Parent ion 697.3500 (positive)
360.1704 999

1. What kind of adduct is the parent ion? [2M+Na]+
2. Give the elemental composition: C17H24FN3O3
3. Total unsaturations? 7
4. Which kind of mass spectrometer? Bruker timsTOF Pro 2
5. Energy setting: 20 eV
6. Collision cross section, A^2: 266.4
